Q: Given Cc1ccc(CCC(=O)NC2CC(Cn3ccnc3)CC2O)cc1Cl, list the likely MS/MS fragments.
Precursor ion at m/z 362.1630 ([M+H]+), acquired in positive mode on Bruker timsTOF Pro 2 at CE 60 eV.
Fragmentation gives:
139.032 (100), 96.081 (41), 153.048 (33), 117.071 (17), 115.055 (16), 77.039 (15), 79.055 (14), 81.058 (13)
